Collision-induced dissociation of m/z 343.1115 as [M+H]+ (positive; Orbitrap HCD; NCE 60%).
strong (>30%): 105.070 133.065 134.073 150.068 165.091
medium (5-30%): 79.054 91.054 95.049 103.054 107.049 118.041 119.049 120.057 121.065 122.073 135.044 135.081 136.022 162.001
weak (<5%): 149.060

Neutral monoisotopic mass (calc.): 342.1038
PRECURSOR_FORMULA: C18H19N2O3S+
Exercise: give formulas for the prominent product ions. 165.091 C10H13O2+, 150.068 C9H10O2+, 134.073 C9H10O+, 133.065 C9H9O+, 105.070 C8H9+
Label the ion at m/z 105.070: C8H9+
Which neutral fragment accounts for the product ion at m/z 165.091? C8H6N2OS
Molecular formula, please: C18H18N2O3S
In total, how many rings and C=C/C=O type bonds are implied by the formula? 11
Anyone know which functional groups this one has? amide, methoxy, benzene ring, thiazole
Name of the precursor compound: N-[1-(3,4-dimethoxyphenyl)ethyl]-1,3-benzothiazole-6-carboxamide
What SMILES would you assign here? COc1ccc(C(C)NC(=O)c2ccc3ncsc3c2)cc1OC
